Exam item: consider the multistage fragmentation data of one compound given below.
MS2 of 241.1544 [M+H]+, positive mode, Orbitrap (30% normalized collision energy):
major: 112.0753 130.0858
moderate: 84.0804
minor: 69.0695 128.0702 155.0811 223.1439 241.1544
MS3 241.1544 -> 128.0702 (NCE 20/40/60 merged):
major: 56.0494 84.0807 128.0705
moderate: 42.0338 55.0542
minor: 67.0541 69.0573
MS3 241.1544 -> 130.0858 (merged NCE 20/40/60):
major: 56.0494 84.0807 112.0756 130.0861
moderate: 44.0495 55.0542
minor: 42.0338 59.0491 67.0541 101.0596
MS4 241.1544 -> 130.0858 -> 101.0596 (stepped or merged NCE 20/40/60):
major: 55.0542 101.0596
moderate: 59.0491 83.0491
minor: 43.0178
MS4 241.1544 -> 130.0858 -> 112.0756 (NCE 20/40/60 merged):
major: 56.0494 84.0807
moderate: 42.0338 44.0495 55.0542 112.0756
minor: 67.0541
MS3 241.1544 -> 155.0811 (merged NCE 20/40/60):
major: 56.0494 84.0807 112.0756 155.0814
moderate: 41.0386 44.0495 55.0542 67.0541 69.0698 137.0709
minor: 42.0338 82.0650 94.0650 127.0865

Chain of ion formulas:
C12H21N2O3+ -(C6H11NO)-> C6H10NO2+
C12H21N2O3+ -(C6H9NO)-> C6H12NO2+ -(CH3N)-> C5H9O2+
C12H21N2O3+ -(C6H9NO)-> C6H12NO2+ -(H2O)-> C6H10NO+
C12H21N2O3+ -(C5H10O)-> C7H11N2O2+
FORMULA	C12H20N2O3
SMILES	C1(C(=O)O)CCCN(C(=O)NC2CCCC2)C1
